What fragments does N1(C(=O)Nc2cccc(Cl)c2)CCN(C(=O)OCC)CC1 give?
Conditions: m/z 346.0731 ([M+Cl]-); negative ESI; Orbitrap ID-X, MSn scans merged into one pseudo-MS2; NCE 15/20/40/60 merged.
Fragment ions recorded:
(41.998 100) CNO-
(95.061 3) C5H7N2-
(111.056 93) C5H7N2O-
(126.012 3) C6H5ClN-
(151.991 3) C7H3ClNO-
(310.096 88) C14H17ClN3O3-
